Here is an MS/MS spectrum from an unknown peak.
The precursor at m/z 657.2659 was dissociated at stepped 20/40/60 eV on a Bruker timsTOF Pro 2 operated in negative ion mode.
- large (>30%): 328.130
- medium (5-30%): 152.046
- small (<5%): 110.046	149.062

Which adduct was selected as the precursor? [2M-H]-. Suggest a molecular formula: C17H19N3O4. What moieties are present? carboxylic acid; amide; benzene ring. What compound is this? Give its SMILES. CC(NC(=O)c1ccc(=O)n(C)n1)C(Cc1ccccc1)C(=O)O.
